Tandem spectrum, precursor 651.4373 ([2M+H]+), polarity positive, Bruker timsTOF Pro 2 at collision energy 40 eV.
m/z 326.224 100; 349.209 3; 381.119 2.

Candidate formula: C20H27N3O. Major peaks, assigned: 326.224 C20H28N3O+.
